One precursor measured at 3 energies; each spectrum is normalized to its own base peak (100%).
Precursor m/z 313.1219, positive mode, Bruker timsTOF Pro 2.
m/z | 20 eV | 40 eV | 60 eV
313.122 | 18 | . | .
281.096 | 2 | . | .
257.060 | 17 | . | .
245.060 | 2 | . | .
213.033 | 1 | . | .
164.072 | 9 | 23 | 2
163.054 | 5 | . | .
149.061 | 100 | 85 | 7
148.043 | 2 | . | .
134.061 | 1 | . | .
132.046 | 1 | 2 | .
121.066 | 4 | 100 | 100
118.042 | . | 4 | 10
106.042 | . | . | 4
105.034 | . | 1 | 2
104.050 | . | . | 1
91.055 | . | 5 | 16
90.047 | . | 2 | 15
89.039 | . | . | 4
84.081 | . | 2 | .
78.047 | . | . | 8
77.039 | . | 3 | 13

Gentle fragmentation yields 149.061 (C9H9O2+) as the main ion, while stronger fragmentation makes 121.066 (C8H9O+) the main ion.
{"adduct": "[M+H]+", "fragments": "257.060 C10H13N2O4S+; 164.072 C9H10NO2+; 149.061 C9H9O2+; 121.066 C8H9O+; 91.055 C7H7+; 90.047 C7H6+; 77.039 C6H5+", "formula": "C14H20N2O4S", "smiles": "COC(=O)c1ccc(CNS(=O)(=O)N2CCCC2C)cc1"}
